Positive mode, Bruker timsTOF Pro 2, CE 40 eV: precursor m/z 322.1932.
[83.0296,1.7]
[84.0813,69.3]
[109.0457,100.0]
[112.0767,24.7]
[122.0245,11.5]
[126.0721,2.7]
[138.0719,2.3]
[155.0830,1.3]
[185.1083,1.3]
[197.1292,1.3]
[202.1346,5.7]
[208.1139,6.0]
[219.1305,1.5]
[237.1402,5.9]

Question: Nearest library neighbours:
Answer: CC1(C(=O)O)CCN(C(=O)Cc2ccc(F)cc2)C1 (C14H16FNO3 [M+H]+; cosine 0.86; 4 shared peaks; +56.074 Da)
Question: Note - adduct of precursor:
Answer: [M+H]+
Question: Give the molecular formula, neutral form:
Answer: C17H24FN3O2
Question: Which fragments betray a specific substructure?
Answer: 109.0457 = fluorobenzyl; 84.0813 = tetrahydropyridinium (piperidine type)
Question: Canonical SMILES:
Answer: CC(C)NC(=O)N1CCCC(C(=O)NCc2ccccc2F)C1
